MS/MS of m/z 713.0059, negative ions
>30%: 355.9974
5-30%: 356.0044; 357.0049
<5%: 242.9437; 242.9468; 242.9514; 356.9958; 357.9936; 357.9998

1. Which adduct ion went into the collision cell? [2M-H]-
2. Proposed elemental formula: C12H11ClF3NO4S
3. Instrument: Bruker timsTOF Pro 2
4. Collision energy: 20 eV
5. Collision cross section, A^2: 226.2
